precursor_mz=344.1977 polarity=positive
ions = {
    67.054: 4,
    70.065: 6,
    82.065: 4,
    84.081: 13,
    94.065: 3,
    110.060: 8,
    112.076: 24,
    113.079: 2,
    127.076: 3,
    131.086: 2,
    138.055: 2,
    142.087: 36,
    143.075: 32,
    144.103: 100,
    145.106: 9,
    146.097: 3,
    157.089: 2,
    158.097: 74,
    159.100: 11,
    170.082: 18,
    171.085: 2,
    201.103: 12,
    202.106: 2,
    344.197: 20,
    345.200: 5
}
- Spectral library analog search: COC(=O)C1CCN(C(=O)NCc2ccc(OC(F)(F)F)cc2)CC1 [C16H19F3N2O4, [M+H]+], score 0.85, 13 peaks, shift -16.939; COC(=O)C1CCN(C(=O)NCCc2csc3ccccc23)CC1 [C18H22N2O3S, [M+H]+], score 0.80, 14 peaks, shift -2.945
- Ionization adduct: [M+H]+
- Write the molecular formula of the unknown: C19H25N3O3
- Which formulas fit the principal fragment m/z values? 158.097 C11H12N+, 144.103 C7H14NO2+, 142.087 C7H12NO2+
- Structure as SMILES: COC(=O)C1CCN(C(=O)NCCc2c[nH]c3c(C)cccc23)CC1
- Instrument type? Bruker timsTOF Pro 2
- Collision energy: stepped 20/40/60 eV
- Collision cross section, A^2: 179.3
